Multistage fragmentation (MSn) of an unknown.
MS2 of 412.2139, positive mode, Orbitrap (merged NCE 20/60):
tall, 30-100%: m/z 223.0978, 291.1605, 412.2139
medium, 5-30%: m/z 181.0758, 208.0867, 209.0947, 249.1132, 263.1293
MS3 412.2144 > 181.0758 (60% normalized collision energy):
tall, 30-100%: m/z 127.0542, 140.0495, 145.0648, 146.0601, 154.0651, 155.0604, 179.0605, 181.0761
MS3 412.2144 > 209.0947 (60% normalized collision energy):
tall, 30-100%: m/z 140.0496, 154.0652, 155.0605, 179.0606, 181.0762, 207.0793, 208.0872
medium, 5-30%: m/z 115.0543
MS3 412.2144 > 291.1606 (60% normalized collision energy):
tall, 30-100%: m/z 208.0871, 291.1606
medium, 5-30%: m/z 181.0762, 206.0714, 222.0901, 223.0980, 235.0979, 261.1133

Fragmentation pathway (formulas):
C25H26N5O+ -(C12H15N2O)-> C13H11N3+
C25H26N5O+ -(C7H7NO)-> C18H19N4+
In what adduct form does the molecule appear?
[M+H]+
Formula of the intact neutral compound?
C25H25N5O
Any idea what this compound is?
N-PHENYL-2-[7-PHENYL-4-(PIPERIDIN-1-YL)-5H-PYRROLO[3,2-D]PYRIMIDIN-5-YL]ACETAMIDE
Tentative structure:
O=C(Cn1cc(-c2ccccc2)c2ncnc(N3CCCCC3)c21)Nc1ccccc1
